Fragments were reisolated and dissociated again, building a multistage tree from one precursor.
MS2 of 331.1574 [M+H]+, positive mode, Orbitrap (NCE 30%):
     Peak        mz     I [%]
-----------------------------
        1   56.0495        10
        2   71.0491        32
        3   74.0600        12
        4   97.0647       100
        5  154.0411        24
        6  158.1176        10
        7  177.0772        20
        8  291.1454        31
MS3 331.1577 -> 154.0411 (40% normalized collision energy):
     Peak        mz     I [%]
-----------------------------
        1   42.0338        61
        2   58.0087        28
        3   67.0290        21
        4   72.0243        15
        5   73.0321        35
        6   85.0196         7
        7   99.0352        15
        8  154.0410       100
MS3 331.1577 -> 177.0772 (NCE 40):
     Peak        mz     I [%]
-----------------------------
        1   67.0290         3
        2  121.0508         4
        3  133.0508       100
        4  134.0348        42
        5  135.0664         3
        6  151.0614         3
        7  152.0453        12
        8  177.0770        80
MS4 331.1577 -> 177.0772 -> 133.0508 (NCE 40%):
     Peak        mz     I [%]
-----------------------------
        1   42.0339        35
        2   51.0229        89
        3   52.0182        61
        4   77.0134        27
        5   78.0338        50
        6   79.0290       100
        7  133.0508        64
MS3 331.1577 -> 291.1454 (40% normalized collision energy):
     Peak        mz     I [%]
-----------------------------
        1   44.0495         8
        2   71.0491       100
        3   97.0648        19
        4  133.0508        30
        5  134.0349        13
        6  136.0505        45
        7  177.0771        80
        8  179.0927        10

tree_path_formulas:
C14H21F2N4O3+ -(C8H16FNO2)-> C6H5FN3O+
C14H21F2N4O3+ -(C6H12F2O2)-> C8H9N4O+ -(C2H4O)-> C6H5N4+
C14H21F2N4O3+ -(F2H2)-> C14H19N4O3+
Assigned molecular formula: C14H20F2N4O3. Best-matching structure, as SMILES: O1CCN(C(=O)Nc2cnn(C)c2C(F)F)CC1C1CCCO1.
